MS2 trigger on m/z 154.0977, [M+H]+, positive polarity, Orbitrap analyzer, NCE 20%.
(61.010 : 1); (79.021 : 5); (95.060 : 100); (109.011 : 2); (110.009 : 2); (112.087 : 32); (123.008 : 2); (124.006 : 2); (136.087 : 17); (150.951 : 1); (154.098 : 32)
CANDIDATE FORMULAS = C7H11N3O (+1.4 ppm)
FORMULA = C7H11N3O
FRAGMENTS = 136.087 C7H10N3+; 112.087 C5H10N3+; 95.060 C5H7N2+
NP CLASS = Alkaloids > Histidine alkaloids
SMILES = CC(=O)NCCc1cnc[nH]1
NAME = N-Acetylhistamine
